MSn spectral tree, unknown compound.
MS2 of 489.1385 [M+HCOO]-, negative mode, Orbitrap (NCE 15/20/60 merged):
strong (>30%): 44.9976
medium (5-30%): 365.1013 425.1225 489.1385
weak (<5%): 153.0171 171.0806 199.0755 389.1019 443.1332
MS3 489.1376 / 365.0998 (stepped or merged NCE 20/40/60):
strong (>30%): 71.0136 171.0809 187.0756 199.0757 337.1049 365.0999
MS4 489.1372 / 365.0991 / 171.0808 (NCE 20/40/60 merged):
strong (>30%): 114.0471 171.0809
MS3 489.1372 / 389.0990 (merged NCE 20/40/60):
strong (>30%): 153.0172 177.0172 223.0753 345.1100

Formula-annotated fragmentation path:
C25H26FO7S-, minus CH8O5 gives C24H18FO2S-
Q: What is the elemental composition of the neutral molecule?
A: C24H25FO5S
Q: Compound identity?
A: Canagliflozin
Q: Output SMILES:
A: Cc1ccc(C2OC(CO)C(O)C(O)C2O)cc1Cc1ccc(-c2ccc(F)cc2)s1
